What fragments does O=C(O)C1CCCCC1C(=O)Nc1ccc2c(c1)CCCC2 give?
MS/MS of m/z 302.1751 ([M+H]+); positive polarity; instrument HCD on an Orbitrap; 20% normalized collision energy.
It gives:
- small (0-5%): 109.0646 [C7H9O+] 127.0751 [C7H11O2+] 174.0912 [C11H12NO+]
- medium (5-30%): 155.0700 [C8H11O3+] 256.1696 [C17H22NO+] 302.1743 [C18H24NO3+]
- large (30-100%): 148.1118 [C10H14N+] 284.1646 [C18H22NO2+]
